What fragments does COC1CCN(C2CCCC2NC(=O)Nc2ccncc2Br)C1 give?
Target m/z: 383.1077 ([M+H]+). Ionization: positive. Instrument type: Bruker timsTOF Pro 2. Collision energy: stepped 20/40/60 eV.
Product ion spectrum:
84.0815 [159] <C5H10N+>, 94.0532 [43] <C5H6N2+>, 102.0924 [33] <C5H12NO+>, 136.1142 [24] <C9H14N+>, 168.1389 [127] <C10H18NO+>, 172.9716 [264] <C5H6BrN2+>, 185.1657 [199] <C10H21N2O+>, 198.9513 [121] <C6H4BrN2O+>, 211.1456 [37] <C11H19N2O2+>, 215.9774 [290] <C6H7BrN3O+>, 282.0243 [473] <C11H13BrN3O+>, 383.1083 [1000] <C16H24BrN4O2+>
CCS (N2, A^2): 183.2
